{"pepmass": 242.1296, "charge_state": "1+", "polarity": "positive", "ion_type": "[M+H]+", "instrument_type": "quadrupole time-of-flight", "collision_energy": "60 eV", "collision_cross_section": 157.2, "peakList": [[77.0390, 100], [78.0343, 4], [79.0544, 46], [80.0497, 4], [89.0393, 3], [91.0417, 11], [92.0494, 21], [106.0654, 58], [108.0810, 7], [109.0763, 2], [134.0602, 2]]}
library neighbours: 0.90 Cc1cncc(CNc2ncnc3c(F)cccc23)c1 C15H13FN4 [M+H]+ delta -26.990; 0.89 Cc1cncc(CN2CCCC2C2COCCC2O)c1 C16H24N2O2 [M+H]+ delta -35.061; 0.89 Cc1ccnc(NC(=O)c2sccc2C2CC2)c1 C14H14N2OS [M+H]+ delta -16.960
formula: C14H15N3O
fragments: 108.0810 C7H10N+; 106.0654 C7H8N+; 92.0494 C6H6N+; 91.0417 C6H5N+; 77.0390 C6H5+
smiles: Cc1ccc(NC(=O)c2ccc(C)nc2C)nc1
